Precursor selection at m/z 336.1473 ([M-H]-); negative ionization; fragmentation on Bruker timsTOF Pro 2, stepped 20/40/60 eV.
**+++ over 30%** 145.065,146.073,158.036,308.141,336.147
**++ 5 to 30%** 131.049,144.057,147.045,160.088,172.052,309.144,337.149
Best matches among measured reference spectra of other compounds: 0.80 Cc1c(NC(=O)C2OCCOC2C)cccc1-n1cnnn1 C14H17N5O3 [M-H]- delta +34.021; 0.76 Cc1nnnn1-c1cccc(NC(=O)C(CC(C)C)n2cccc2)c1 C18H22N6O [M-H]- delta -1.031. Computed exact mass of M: 337.1539. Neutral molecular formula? C18H19N5O2. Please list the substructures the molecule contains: amide, methoxy, benzene ring. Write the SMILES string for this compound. COc1ccccc1CCC(=O)Nc1ccc(C)c(-n2cnnn2)c1.
